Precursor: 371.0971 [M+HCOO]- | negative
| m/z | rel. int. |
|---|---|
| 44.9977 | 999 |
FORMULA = C14H13F3N4O2
GROUPS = amide, benzene ring, trifluoromethyl
NAME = 3-METHYL-7-[4-(TRIFLUOROMETHOXY)BENZOYL]-5H,6H,7H,8H-[1,2,4]TRIAZOLO[4,3-A]PYRAZINE
SMILES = Cc1nnc2n1CCN(C(=O)c1ccc(OC(F)(F)F)cc1)C2
INSTRUMENT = Orbitrap ID-X
COLLISION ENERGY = 60% (normalized)
